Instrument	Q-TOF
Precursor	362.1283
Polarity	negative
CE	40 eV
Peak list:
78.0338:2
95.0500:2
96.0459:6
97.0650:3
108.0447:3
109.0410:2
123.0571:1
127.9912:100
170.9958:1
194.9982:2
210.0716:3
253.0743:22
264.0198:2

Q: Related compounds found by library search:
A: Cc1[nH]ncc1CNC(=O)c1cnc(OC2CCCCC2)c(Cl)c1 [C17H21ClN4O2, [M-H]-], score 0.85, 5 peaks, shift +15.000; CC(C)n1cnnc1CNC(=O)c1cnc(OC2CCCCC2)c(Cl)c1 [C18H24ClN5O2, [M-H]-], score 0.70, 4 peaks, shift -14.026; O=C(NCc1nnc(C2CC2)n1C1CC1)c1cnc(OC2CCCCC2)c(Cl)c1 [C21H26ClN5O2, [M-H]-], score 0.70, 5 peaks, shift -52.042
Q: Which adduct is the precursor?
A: [M-H]-
Q: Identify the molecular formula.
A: C18H22ClN3O3
Q: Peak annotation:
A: 253.0743 C12H14ClN2O2-, 127.9912 C5H3ClNO-, 96.0459 C5H6NO-
Q: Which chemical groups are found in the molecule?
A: amide, pyridine, aryl chloride
Q: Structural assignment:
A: n1cc(C(=O)NCc2c(C)noc2C)cc(Cl)c1OC1CCCCC1
